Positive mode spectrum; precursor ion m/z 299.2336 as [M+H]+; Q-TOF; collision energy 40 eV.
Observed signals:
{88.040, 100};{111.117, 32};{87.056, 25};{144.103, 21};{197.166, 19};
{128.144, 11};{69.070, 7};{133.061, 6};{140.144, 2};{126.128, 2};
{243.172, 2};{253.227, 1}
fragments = 197.166 C11H21N2O+, 144.103 C7H14NO2+, 111.117 C8H15+, 88.040 C3H6NO2+, 87.056 C3H7N2O+
formula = C16H30N2O3
smiles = CCC(C)N(CC(=O)O)CC(=O)NC1CCCC(C)C1C
